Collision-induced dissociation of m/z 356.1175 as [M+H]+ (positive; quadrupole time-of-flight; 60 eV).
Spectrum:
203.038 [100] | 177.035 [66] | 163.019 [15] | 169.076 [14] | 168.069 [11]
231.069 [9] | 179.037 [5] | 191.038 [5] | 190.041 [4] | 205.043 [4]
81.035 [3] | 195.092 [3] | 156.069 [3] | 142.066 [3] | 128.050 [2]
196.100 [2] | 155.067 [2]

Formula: C19H18ClN3O2
Smiles: N1(c2ccnc3ccc(Cl)cc23)CCCC1C(=O)NCc1ccco1
